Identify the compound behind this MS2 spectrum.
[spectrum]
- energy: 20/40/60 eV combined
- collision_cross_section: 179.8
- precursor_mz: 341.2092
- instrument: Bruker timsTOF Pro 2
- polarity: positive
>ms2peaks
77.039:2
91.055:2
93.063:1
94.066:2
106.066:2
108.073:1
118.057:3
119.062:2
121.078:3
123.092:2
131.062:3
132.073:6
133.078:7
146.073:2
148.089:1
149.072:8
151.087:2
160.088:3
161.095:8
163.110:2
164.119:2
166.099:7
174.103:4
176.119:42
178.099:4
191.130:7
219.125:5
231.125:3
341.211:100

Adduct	[M+H]+
Formula	C18H24N6O
Groups	amide, aniline nitrogen, pyrrolidine
Smiles	CCc1nnc(C)cc1C(=O)N1CCCC1c1ccc(N(C)C)nn1
